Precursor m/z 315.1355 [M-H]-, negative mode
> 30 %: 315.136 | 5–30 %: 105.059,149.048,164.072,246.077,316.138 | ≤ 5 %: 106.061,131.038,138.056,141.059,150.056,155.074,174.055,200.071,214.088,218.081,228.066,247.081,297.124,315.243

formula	C17H20N2O4
precursor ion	C17H19N2O4-
smiles	COC(=O)c1ccc(C)c(NC(=O)C2CC(=O)N(C3CC3)C2)c1
instrument	Bruker timsTOF Pro 2
collision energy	stepped 20/40/60 eV
ccs	183.4
